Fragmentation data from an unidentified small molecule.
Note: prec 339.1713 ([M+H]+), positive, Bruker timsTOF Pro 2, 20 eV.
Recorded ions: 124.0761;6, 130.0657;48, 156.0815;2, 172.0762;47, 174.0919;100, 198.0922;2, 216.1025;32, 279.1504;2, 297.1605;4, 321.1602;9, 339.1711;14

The [M+H]+ assignment implies a neutral mass of 339.1713 - 1.0073 = 338.1640 Da.
Exam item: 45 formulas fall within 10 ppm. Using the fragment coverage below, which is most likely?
C17H23FN2O4 -0.5 ppm, 94%
C20H22N2O3 +2.9 ppm, 100%
C15H23ClN6O +5.4 ppm, 99%
C14H23N6O2P +6.0 ppm, 100%
C13H19FN8O2 +7.5 ppm, 96%
Fragment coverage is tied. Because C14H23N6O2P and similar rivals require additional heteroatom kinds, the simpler C20H22N2O3 is chosen (+2.9 ppm; RDBE 11).
Diagnostic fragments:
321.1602 C20H21N2O2+, loss of water (H2O)
297.1605 C18H21N2O2+, loss of ketene (C2H2O)
216.1025 C13H14NO2+, loss of C7H9NO
174.0919 C11H12NO+, loss of C9H11NO2
172.0762 C11H10NO+, loss of C9H13NO2
130.0657 C9H8N+, loss of C11H15NO3
124.0761 C7H10NO+, loss of C13H13NO2
Portions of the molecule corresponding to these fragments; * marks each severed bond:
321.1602 *c1ccc(C)cc1NC(=O)CCC1CN(C(C)=O)c2ccccc21
297.1605 *N1CC(CCC(=O)Nc2cc(C)ccc2O)c2ccccc21
216.1025 *C(=O)CCC1CN(C(C)=O)c2ccccc21
174.0919 *CC1CN(C(C)=O)c2ccccc21
We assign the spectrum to 3-(1-acetyl-2,3-dihydro-1H-indol-3-yl)-N-(2-hydroxy-5-methylphenyl)propanamide, formula C20H22N2O3, SMILES c1cccc2c1C(CCC(=O)Nc1cc(C)ccc1O)CN2C(C)=O.
